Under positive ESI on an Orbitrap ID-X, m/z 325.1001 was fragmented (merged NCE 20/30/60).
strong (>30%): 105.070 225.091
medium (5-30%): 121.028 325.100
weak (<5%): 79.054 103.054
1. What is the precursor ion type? [M+H]+
2. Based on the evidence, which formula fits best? C18H16N2O2S
3. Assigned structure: O(CCc1ccccc1)c1ccc(C(=O)Nc2nccs2)cc1
